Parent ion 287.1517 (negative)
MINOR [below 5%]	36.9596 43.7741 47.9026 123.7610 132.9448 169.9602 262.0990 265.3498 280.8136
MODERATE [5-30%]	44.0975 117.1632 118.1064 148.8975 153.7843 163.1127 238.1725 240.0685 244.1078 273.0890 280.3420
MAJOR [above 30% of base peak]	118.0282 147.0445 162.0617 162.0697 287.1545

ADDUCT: [M-H]-
FORMULA: C15H20N4O2
PRECURSOR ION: C15H19N4O2-
FRAGMENTS: 162.0697 C8H8N3O-
SMILES: CCC1(NC(=O)Nc2cc(-c3ccco3)nn2C)CCC1
INSTRUMENT: Bruker timsTOF Pro 2
COLLISION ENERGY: stepped 20/40/60 eV
CCS: 185.6
